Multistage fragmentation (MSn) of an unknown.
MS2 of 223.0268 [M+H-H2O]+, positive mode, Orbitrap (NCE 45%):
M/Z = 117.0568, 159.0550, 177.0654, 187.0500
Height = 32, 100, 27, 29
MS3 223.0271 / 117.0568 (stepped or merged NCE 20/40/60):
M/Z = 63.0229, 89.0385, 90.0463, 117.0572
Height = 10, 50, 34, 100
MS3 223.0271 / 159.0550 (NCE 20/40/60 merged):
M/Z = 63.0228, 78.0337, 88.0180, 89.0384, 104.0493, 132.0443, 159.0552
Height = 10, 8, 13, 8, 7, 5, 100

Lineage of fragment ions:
C10H8ClN2O2+, minus C2HClNO2 gives C8H7N+
C10H8ClN2O2+, minus CHClO gives C9H7N2O+
{"formula": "C10H9ClN2O3", "name": "4-chloro-3-(2-oxoimidazolidin-1-yl)benzoic acid", "smiles": "O=C(O)c1ccc(Cl)c(N2CCNC2=O)c1"}
